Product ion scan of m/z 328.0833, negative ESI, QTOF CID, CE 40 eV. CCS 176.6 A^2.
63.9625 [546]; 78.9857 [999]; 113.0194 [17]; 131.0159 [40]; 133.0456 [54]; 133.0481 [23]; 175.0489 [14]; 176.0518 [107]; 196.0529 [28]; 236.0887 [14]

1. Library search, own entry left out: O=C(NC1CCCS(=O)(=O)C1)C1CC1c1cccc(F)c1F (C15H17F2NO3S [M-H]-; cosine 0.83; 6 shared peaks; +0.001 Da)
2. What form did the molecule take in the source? [M-H]-
3. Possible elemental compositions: C15H15ClF3N3 (-0.3 ppm), C13H11F4N5O (+1.8 ppm), C17H15NO6 (+1.9 ppm), C15H17F2NO3S (+2.6 ppm), C12H24ClNO3S2 (+6.0 ppm); 63 CHNOPSFCl formulas within 10 ppm
4. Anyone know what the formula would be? C15H17F2NO3S
5. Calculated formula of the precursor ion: C15H16F2NO3S-
6. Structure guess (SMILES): CC1(NC(=O)C2CC2c2cccc(F)c2F)CCS(=O)(=O)C1
